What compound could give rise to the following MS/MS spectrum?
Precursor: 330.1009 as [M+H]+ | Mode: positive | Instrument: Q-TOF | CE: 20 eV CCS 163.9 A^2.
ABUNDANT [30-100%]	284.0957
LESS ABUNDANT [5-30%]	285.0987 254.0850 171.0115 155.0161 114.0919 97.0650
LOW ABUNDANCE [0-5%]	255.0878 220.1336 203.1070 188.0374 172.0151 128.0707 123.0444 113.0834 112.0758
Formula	C14H19NO6S
Smiles	O1CCC(C(NS(=O)(=O)c2ccccc2OC)C(=O)O)CC1
Name	2-(2-methoxybenzenesulfonamido)-2-(oxan-4-yl)acetic acid
